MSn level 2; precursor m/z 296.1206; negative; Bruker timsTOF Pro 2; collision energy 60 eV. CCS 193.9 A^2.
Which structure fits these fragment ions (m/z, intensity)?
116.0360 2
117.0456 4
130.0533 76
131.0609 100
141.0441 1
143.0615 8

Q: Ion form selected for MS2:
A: [M-H]-
Q: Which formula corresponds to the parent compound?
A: C17H16FN3O
Q: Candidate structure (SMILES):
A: Cc1ccc(C(=O)NCCc2nc3ccccc3[nH]2)cc1F
